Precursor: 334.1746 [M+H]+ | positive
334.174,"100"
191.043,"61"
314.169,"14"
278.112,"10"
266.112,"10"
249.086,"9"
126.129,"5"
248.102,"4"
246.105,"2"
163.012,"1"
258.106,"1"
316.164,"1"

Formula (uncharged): C15H22F3N3O2
Precursor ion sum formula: C15H23F3N3O2+
Molecule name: 4-[1-ethyl-3-(trifluoromethyl)-1H-pyrazole-4-carbonyl]-2-(propan-2-yl)-1,4-oxazepane
What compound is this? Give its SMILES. CCn1cc(C(=O)N2CCCOC(C(C)C)C2)c(C(F)(F)F)n1
Instrument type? Bruker timsTOF Pro 2
Which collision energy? 20 eV
Collision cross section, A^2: 171.6
